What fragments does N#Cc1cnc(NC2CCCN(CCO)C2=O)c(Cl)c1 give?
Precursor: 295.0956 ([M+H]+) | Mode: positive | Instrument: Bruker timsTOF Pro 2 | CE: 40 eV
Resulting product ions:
#Mass|height|annotation
70.066|12|C4H8N+
96.081|4|C6H10N+
106.066|4|C7H8N+
114.092|100|C6H12NO+
124.076|14|C7H10NO+
136.991|5|C6H2ClN2+
164.001|4|C7H3ClN3+
170.071|2|C10H8N3+
178.017|6|C8H5ClN3+
191.025|4|
206.012|6|C9H5ClN3O+
206.049|22|C10H9ClN3+
234.044|8|C11H9ClN3O+
Ion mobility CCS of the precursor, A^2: 167.5
